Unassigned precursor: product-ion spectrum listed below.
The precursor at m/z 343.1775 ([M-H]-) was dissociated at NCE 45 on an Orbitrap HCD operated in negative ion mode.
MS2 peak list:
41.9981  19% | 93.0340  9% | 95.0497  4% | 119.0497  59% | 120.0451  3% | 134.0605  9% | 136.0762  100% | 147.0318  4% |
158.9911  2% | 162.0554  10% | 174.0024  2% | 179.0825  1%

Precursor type [M-H]-; M(neutral) = 343.1775 + 1.0073 = 344.1848 Da.
Searched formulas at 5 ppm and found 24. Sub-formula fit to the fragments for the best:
C18H24N4O3 -0.2 ppm, 99%
C11H24N10OS -2.2 ppm, 99%
C13H25ClN8O +2.3 ppm, 99%
C12H25N8O2P +2.8 ppm, 99%
Coverage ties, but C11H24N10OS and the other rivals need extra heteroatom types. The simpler C18H24N4O3 is right (-0.2 ppm; RDBE 9).
Formulas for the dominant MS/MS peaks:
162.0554 C9H8NO2-, loss of C9H15N3O
136.0762 C8H10NO-, loss of C10H13N3O2
134.0605 C8H8NO-, loss of C10H15N3O2
119.0497 C8H7O-, loss of C10H16N4O2
41.9981 CNO-, loss of C17H23N3O2; cyanate
Product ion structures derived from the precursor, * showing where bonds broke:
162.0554 *C(=O)NC(C)c1cccc(O)c1
136.0762 *NC(C)c1cccc(O)c1
134.0605 *NC(C)c1cccc(O)c1
119.0497 *C(C)c1cccc(O)c1
Pretty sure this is Cc1c(C2OCCC2NC(=O)NC(C)c2cccc(O)c2)cnn1C - formula checks out as C18H24N4O3.
